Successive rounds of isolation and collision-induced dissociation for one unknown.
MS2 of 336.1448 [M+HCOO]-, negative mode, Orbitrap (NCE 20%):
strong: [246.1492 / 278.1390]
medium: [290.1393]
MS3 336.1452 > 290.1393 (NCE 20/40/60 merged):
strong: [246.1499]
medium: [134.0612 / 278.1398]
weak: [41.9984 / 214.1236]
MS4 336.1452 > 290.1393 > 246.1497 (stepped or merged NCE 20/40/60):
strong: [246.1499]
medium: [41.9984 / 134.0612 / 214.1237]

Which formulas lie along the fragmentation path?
C17H22NO6- -(CH2O2)-> C16H20NO4- -(CO2)-> C15H20NO2-
1. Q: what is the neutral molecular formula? C16H21NO4
2. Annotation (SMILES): COC1CCCCC1NC(=O)c1cccc(CC(=O)O)c1
